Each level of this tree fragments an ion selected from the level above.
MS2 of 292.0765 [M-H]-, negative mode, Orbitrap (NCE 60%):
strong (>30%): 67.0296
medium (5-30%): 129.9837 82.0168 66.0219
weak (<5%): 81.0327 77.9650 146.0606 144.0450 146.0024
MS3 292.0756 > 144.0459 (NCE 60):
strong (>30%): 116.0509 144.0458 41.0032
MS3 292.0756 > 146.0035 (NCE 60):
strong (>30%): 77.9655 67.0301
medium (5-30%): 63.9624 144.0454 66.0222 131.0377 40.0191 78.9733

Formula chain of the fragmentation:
C13H14N3O3S- -(C4H8N2O2S)-> C9H6NO-
C13H14N3O3S- -(C10H10O)-> C3H4N3O2S-
FORMULA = C13H15N3O3S
SMILES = c1n[nH]cc1S(=O)(=O)NC1CCc2c(OC)cccc21
